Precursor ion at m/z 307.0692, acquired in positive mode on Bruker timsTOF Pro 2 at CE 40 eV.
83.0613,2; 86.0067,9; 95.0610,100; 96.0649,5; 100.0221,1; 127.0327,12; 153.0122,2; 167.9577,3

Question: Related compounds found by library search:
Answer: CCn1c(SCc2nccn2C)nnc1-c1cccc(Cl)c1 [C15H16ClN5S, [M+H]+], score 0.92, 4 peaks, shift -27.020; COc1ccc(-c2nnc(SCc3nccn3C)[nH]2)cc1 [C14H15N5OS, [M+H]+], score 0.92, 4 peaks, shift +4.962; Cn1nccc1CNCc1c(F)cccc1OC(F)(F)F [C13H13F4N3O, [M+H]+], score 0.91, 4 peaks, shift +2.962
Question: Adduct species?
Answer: [M+H]+
Question: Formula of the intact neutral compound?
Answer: C13H14N4OS2
Question: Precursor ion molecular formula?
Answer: C13H15N4OS2+
Question: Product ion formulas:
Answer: 127.0327 C5H7N2S+, 95.0610 C5H7N2+
Question: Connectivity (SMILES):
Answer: CCn1c(SCc2cnn(C)c2)nc2ccsc2c1=O
